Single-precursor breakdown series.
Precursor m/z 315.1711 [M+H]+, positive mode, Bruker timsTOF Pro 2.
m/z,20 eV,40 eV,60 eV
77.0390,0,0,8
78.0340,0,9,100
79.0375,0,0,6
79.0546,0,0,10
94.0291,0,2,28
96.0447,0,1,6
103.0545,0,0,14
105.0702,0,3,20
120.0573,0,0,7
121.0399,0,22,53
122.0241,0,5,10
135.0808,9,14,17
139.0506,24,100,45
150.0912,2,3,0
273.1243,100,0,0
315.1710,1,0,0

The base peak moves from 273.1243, C15H17N2O3+, at the lowest energy to 78.0340, C5H4N+, at the highest.
Q: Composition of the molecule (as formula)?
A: C18H22N2O3
Q: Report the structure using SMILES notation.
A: COc1ccc(C(C)NC(=O)c2ccc(OC(C)C)nc2)cc1
